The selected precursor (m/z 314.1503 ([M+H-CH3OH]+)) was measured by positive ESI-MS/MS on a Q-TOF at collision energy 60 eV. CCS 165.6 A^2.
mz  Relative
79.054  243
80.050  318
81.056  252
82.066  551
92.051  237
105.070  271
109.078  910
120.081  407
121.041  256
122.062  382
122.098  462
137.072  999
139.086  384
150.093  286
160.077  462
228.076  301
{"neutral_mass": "345.1689", "precursor_ion": "C17H20N3O3+", "fragments": "137.072 C7H9N2O+, 109.078 C6H9N2+, 82.066 C5H8N+", "formula": "C18H23N3O4", "rdbe": "9", "groups": "methoxy, urea, pyridine, pyrrolidine, furan", "smiles": "COCc1ccc(C2CCCN2C(=O)Nc2c(C)ccn(C)c2=O)o1"}
